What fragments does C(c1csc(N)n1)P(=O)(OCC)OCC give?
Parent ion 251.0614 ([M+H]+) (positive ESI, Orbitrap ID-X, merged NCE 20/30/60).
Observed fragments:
70.9946	4
86.0055	2	C3H4NS+
113.0165	100	C4H5N2S+
115.0322	26	C4H7N2S+
176.9884	29	C4H6N2O2PS+
194.9989	77	C4H8N2O3PS+
205.0198	5	C6H10N2O2PS+
223.0303	52	C6H12N2O3PS+
251.0616	43	C8H16N2O3PS+
